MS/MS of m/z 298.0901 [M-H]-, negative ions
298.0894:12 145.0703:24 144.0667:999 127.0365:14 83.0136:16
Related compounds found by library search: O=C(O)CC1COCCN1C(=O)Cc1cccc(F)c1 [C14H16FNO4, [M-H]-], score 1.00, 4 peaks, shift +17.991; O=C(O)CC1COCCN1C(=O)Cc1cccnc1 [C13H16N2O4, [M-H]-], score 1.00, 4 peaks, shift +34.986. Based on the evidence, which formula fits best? C14H15F2NO4. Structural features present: carboxylic acid; amide; benzene ring; morpholine; aryl fluoride. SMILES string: O=C(O)CC1COCCN1C(=O)Cc1ccc(F)c(F)c1. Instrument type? Bruker timsTOF Pro 2. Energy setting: 20 eV. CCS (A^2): 169.2.
